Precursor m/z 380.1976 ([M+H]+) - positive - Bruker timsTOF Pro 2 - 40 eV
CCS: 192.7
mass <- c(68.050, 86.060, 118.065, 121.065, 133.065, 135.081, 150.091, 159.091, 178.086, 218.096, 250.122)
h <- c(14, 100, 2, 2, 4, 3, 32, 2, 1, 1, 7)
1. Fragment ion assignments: 250.122 C17H16NO+; 150.091 C9H12NO+; 133.065 C9H9O+; 86.060 C4H8NO+; 68.050 C4H6N+
2. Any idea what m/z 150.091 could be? C9H12NO+
3. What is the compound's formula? C22H25N3O3
4. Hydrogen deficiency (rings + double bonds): 12
5. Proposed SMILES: O(C)c1ccc(C(CNC(=O)C2CC(O)CN2)c2c[nH]c3ccccc23)cc1
